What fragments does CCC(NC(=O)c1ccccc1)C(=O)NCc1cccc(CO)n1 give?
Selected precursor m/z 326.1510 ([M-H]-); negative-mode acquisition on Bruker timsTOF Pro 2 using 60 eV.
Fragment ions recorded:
92.0504: 100 C6H6N-, 116.0511: 55 C8H6N-, 78.0351: 49 C5H4N-, 120.0457: 40 C7H6NO-, 117.0459: 40 C7H5N2-, 171.0578: 29 C10H7N2O-, 77.0390: 24 C6H5-, 115.0427: 23 C8H5N-
CCS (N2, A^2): 182.3
